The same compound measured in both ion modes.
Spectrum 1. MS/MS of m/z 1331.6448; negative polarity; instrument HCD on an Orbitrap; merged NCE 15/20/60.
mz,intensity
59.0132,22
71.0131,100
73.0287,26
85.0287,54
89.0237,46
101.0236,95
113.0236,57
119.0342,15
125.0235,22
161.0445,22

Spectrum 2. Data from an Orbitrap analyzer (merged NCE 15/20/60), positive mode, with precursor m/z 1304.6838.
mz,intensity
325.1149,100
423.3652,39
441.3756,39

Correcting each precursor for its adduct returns 1286.6466 from 1331.6448 as [M+HCOO]-; 1286.6500 from 1304.6838 as [M+NH4]+.
From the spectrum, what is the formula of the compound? C60H102O29. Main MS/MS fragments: from the [M+HCOO]- precursor, 113.0236 C5H5O3-; 101.0236 C4H5O3-; 89.0237 C3H5O3-; 85.0287 C4H5O2-; 71.0131 C3H3O2-. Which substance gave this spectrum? Isomogroside V. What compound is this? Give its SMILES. OC1C(O)C(CO)OC(OC2C(CO)OC(OC3CCC4C(=CCC5C4(C)C(O)CC4(C)C(C(C)CCC(OC6OC(COC7OC(CO)C(O)C(O)C7O)C(O)C(O)C6OC6OC(CO)C(O)C(O)C6O)C(C)(C)O)CCC54C)C3(C)C)C(O)C2O)C1O.
